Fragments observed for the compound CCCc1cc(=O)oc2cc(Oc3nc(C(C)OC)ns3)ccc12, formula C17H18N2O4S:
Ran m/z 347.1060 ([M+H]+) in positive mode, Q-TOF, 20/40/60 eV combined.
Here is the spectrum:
SMALL PEAKS	115.0547 119.0494
MID-SIZE PEAKS	175.0758 91.0548 203.0706 131.0858 175.0394 119.0859 148.0519 147.0807 147.0444
BIG PEAKS	315.0810
Collision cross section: 188.1
